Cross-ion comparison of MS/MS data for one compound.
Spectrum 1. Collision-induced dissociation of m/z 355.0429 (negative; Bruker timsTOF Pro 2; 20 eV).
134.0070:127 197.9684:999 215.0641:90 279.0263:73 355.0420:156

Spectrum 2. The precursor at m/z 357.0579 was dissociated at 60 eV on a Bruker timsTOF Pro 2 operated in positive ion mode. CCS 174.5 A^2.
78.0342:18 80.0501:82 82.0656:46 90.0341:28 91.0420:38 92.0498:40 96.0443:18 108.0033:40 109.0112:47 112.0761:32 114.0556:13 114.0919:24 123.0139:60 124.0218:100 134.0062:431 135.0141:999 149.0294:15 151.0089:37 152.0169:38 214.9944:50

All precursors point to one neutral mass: 356.0502 from 355.0429 as [M-H]-; 356.0506 from 357.0579 as [M+H]+.
FORMULA: C14H16N2O5S2
FRAGMENTS: from the [M+H]+ precursor, 214.9944 C7H7N2O2S2+, 135.0141 C7H5NS+, 134.0062 C7H4NS+, 82.0656 C5H8N+, 80.0501 C5H6N+
SMILES: COCC1(C(=O)O)CCCN1S(=O)(=O)c1cnc2ccsc2c1
